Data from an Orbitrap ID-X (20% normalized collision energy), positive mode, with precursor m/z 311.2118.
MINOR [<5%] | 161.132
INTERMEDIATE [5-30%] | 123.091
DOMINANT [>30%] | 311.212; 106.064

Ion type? [M+H]+. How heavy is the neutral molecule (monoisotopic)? 310.2045. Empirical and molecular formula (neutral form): C20H26N2O. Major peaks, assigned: 161.132 C12H17+; 123.091 C7H11N2+; 106.064 C7H8N+. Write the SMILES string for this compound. c1ccc(CCNC(=O)C(C)c2ccc(CC(C)C)cc2)nc1.
